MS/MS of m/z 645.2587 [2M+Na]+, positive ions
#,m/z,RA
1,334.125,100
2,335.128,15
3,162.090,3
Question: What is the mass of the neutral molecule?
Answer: 311.1344
Question: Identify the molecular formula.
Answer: C13H20F3NO4
Question: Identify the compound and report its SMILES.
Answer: CC(OCC(F)(F)F)C(=O)N1CCCCC1CCC(=O)O
Question: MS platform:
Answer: Bruker timsTOF Pro 2
Question: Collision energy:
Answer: 60 eV
Question: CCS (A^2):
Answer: 229.1
